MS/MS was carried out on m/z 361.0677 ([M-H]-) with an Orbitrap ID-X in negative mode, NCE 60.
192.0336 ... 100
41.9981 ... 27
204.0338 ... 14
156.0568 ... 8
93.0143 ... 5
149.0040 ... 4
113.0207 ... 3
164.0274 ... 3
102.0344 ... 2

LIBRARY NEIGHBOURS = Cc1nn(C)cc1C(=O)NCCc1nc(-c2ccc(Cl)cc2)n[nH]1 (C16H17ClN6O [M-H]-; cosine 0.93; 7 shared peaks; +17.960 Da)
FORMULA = C17H13ClF2N4O
PRECURSOR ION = C17H12ClF2N4O-
DIAGNOSTIC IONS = 41.9981 = cyanate
SMILES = O=C(NCCc1nc(-c2ccc(Cl)cc2)n[nH]1)c1cc(F)cc(F)c1
